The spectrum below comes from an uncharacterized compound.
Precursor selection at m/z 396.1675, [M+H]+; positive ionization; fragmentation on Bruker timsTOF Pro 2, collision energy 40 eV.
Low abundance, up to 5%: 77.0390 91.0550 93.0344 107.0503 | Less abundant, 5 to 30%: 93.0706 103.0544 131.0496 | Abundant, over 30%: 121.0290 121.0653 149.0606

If [M+H]+ is correct, the neutral compound is 396.1675 - 1.0073 = 395.1602 Da.
Formula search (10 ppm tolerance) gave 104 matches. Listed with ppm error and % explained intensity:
C17H22FN5O5 -0.7 ppm, 100%
C18H26N3O5P -2.0 ppm, 100%
C20H21N5O4 +2.2 ppm, 100%
Candidate C20H21N5O4 preferred (+2.2 ppm, RDBE 13); candidates such as C17H22FN5O5 achieve the same coverage only with more heteroatom kinds.
Fragment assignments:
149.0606 C9H9O2+, loss of C11H13N5O2
131.0496 C9H7O+, loss of C11H15N5O3
121.0653 C8H9O+, loss of C12H13N5O3
121.0290 C7H5O2+, loss of C13H17N5O2
103.0544 C8H7+, loss of C12H15N5O4
93.0706 C7H9+, loss of C13H13N5O4
91.0550 C7H7+, loss of C13H15N5O4
Which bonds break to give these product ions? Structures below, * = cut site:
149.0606 *C(=O)c1ccccc1OCC
121.0653 *c1ccccc1OCC
121.0290 *Oc1ccccc1C(*)=O
We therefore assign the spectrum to CCOc1ccccc1C(=O)N1CCCC1c1nc(-c2cc(C(N)=O)c[nH]2)no1, a compound of formula C20H21N5O4.
Without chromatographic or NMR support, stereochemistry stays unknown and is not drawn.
